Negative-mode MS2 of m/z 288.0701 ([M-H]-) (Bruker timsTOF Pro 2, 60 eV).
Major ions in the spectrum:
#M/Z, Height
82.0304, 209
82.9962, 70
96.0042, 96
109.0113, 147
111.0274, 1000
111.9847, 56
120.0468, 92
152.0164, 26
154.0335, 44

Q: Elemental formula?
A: C15H15NO3S
Q: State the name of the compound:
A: 4-{[3-(thiophen-2-yl)propanamido]methyl}benzoic acid
Q: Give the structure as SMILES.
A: O=C(CCc1cccs1)NCc1ccc(C(=O)O)cc1
